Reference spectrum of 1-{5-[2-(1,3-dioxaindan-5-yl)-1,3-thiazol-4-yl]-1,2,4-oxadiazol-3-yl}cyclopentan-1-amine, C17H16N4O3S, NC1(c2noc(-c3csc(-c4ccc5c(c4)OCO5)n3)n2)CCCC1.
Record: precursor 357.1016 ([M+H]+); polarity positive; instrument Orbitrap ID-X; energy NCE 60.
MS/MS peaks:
{"moz": [67.0542,84.0807,147.0315,153.0005,160.0393,204.0115,250.0171], "h": [18,100,4,7,13,6,3], "annotation": ["C5H7+","C5H10N+","","","","C10H6NO2S+",""]}
